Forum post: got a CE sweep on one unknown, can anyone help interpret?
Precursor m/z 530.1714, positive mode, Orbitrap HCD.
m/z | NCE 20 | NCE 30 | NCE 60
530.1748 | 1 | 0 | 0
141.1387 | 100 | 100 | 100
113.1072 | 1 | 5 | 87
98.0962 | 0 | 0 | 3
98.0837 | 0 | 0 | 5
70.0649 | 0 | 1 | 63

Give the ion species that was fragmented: [M+H]+
Proposed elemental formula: C26H29Cl2N5O3
What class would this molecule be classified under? Aminoquinolines and derivatives
Q: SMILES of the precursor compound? COc1cc(Nc2c(C#N)cnc3cc(OCCCN4CCN(C)CC4)c(OC)cc23)c(Cl)cc1Cl
Title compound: Bosutinib
